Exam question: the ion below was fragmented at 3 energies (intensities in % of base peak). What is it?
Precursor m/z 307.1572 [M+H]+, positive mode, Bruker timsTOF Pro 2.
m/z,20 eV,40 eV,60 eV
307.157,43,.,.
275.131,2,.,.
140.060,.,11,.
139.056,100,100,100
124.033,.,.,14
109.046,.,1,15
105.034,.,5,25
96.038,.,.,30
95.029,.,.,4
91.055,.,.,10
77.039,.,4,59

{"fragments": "139.056 C8H8FO+; 109.046 C7H6F+; 96.038 C6H5F+; 77.039 C6H5+", "formula": "C15H19FN4O2", "smiles": "C1CN(Cc2ccc(OC)c(F)c2)CC(c2nncn2C)O1", "name": "4-[(3-fluoro-4-methoxyphenyl)methyl]-2-(4-methyl-4H-1,2,4-triazol-3-yl)morpholine"}
